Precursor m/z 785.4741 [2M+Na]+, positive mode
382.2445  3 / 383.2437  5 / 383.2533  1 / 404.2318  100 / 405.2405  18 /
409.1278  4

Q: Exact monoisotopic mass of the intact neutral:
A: 381.2416
Q: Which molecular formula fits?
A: C23H31N3O2
Q: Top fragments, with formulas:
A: 404.2318 C23H31N3NaO2+
Q: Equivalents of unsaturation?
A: 10
Q: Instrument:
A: Bruker timsTOF Pro 2
Q: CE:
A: 20 eV
Q: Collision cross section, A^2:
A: 273.3
